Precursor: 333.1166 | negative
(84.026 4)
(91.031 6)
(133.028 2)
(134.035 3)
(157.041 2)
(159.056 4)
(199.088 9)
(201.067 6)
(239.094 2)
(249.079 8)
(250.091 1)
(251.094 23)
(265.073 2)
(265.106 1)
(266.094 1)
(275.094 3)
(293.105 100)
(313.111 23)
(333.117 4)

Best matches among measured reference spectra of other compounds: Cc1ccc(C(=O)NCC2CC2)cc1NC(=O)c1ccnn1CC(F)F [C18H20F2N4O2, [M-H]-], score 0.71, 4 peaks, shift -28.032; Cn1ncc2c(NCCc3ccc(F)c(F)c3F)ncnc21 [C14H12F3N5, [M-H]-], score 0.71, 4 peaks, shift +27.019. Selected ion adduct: [M-H]-. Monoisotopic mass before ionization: 334.1241. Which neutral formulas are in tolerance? C16H24F2OS2 (+0.6 ppm), C16H16F2N4O2 (-0.8 ppm), C11H16F6N4O (+3.1 ppm), C14H21F2N2O3P (-5.7 ppm), C22H14N4 (+6.1 ppm); 67 CHNOPSFCl formulas within 10 ppm. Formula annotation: C16H16F2N4O2. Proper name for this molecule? 1-(2,2-difluoroethyl)-N-(2-oxo-2,3,4,5-tetrahydro-1H-1-benzazepin-7-yl)-1H-pyrazole-5-carboxamide. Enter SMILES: O=C1CCCc2cc(NC(=O)c3ccnn3CC(F)F)ccc2N1. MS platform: Bruker timsTOF Pro 2. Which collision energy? 20/40/60 eV combined. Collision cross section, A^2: 179.1.
